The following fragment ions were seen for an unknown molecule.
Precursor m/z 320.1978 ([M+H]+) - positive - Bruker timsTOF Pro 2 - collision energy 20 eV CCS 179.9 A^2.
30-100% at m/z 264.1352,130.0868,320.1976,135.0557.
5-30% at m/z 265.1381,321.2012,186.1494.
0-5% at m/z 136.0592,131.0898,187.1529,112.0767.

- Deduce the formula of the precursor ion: C17H26N3O3+
- Which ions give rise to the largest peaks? 264.1352 C13H18N3O3+, 186.1494 C10H20NO2+, 135.0557 C7H7N2O+, 130.0868 C6H12NO2+
- Molecular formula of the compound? C17H25N3O3
- Output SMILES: Cc1cnccc1NC(=O)N1CCCC(C(=O)OC(C)(C)C)C1
